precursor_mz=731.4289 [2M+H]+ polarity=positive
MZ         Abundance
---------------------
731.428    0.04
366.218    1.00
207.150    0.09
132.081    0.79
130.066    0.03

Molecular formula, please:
C22H27N3O2
Composition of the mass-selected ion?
C44H55N6O4+
Deduced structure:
Cc1ccc(NC(=O)C2Cc3ccccc3CN2)cc1NC(=O)C(C)(C)C
Instrument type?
Bruker timsTOF Pro 2
Energy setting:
stepped 20/40/60 eV
Collision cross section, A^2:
266.7
